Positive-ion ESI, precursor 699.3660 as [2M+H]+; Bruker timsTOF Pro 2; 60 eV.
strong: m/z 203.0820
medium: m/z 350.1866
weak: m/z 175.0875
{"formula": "C21H23N3O2", "smiles": "c1cccc2c1CCN(C(=O)c1cccc(N3CCCNC3=O)c1)CC2"}
